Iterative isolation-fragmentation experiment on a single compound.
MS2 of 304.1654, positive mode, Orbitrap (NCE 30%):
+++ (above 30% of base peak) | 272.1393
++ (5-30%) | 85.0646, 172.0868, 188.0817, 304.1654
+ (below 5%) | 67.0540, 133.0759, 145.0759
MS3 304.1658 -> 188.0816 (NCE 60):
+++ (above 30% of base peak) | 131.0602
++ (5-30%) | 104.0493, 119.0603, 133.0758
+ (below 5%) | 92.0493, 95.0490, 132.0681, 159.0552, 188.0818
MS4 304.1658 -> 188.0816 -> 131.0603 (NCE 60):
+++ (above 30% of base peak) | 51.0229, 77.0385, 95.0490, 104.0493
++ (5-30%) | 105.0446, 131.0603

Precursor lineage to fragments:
C16H22N3O3+ -(C6H12O2)-> C10H10N3O+ -(C2H3NO)-> C8H7N2+
{"adduct": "[M+H]+", "formula": "C16H21N3O3", "smiles": "O(C)Cc1nc2ccccc2n1CC(=O)NCC1CCCO1"}
